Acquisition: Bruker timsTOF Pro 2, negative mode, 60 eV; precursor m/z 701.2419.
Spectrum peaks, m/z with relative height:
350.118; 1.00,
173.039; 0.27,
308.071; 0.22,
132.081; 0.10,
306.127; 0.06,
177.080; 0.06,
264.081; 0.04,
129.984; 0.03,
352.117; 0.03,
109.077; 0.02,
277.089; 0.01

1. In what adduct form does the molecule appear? [2M-H]-
2. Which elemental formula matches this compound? C16H21N3O4S
3. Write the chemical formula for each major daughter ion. 350.118 C16H20N3O4S-, 173.039 C6H9N2O2S-, 132.081 C9H10N-
4. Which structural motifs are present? carboxylic acid, aniline nitrogen, sulfonamide, benzene ring, imidazole
5. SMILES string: c1cc(NS(=O)(=O)c2cn(C(C)C)cn2)ccc1CC(C)C(=O)O
